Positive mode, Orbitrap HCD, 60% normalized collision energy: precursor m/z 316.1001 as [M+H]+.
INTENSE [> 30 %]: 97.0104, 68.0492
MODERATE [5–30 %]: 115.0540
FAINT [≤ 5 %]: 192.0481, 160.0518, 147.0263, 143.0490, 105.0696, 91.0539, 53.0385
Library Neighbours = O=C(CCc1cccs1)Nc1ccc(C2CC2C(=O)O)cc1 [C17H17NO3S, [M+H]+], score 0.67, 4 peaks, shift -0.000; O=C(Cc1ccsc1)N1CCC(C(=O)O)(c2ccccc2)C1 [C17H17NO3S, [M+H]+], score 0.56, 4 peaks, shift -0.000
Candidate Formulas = C17H17NO3S (-0.3 ppm), C15H19F2NS2 (+0.4 ppm), C7H13ClF3N9 (-2.0 ppm), C14H18FNO4S (-3.9 ppm), C10H20ClFN3O3P (+4.3 ppm); 25 CHNOPSFCl formulas within 5 ppm
Formula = C17H17NO3S
Smiles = COc1ccccc1OCC#CCNC(=O)Cc1cccs1
